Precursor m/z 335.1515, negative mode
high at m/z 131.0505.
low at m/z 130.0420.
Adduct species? [M-H]-. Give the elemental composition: C19H20N4O2. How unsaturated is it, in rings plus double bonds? 12. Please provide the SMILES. Cc1oc2ccccc2c1C(=O)NC1CCCN(c2cccnn2)C1. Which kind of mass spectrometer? Bruker timsTOF Pro 2. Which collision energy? 40 eV. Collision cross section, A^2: 183.0.
